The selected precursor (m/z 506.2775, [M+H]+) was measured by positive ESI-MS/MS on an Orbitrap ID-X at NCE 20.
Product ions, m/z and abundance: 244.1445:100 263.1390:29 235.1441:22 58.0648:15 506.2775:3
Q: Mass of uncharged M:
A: 505.2689
Q: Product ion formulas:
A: 263.1390 C14H19N2O3+; 244.1445 C14H18N3O+; 235.1441 C13H19N2O2+; 58.0648 C3H8N+
Q: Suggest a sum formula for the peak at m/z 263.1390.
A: C14H19N2O3+
Q: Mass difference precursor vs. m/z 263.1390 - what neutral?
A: C14H17N3O
Q: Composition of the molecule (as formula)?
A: C28H35N5O4
Q: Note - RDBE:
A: 14
Q: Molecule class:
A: Amino acids, peptides, and analogues
Q: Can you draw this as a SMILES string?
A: CN1N=C2CCN(C(=O)C(COCc3ccccc3)NC(=O)C(C)(C)N)CC2(Cc2ccccc2)C1=O
Q: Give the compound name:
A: Capromorelin
